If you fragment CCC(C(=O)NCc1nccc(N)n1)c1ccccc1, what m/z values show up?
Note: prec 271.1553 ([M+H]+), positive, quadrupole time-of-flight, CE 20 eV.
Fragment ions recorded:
91.0552 (20), 96.0566 (2), 109.0644 (7), 119.0862 (34), 125.0827 (100), 253.1452 (45), 271.1557 (85)
Ion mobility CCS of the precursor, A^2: 168.4
